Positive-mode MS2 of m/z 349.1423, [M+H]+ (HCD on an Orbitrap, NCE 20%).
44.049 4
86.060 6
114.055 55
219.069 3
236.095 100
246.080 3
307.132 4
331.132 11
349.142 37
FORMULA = C17H21ClN4O2
SMILES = CC(=O)N(C)CC(=O)NCCc1cn(Cc2ccc(Cl)cc2)cn1
